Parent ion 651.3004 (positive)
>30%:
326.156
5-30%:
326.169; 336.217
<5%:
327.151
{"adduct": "[2M+H]+", "formula": "C15H23N3O3S", "precursor_ion": "C30H47N6O6S2+", "instrument": "Bruker timsTOF Pro 2", "collision_energy": "20 eV", "ccs": "244.0"}
